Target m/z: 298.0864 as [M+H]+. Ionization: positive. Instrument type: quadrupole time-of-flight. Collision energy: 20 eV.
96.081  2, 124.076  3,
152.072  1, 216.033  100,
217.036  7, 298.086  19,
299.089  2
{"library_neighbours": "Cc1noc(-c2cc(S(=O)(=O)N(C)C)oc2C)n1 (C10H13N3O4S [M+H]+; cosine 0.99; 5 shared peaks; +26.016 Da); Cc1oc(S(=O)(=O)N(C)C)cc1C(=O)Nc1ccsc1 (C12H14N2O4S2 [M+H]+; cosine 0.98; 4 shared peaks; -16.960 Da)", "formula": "C12H15N3O4S", "precursor_ion": "C12H16N3O4S+", "name": "4-(3-cyclopropyl-1,2,4-oxadiazol-5-yl)-N,N,5-trimethylfuran-2-sulfonamide", "smiles": "Cc1oc(S(=O)(=O)N(C)C)cc1-c1nc(C2CC2)no1"}
